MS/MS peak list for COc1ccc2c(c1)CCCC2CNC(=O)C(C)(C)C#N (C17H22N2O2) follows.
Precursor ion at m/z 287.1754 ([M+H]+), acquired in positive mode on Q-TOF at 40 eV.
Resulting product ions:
Dominant [over 30%]: m/z 160.089 [C11H12O+] 175.112 [C12H15O+]
Intermediate [5 to 30%]: m/z 91.055 [C7H7+] 121.065 [C8H9O+] 133.066 [C9H9O+] 145.065 [C10H9O+] 146.073 [C10H10O+] 147.081 [C10H11O+]
CCS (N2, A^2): 166.6
